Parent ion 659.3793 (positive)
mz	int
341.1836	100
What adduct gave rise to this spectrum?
[2M+Na]+
State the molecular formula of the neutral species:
C18H26N2O3
Ion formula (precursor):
C36H52N4NaO6+
MS2 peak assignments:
341.1836 C18H26N2NaO3+
How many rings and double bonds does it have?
7
MS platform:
Bruker timsTOF Pro 2
Which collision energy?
20 eV
CCS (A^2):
254.1
